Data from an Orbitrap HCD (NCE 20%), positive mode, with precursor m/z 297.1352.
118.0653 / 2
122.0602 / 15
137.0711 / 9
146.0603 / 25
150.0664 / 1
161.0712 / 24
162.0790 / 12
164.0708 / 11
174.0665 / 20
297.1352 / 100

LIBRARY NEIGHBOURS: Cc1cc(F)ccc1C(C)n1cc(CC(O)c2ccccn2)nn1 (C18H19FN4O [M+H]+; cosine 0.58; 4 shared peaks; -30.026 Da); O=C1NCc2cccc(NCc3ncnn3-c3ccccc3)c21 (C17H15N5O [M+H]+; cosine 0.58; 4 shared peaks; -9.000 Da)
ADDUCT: [M+H]+
NEUTRAL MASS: 296.1273
FORMULA: C16H16N4O2
SMILES: Cc1cc(N=Nc2ccc3c(c2)CCC(=O)N3)c(N)cc1O
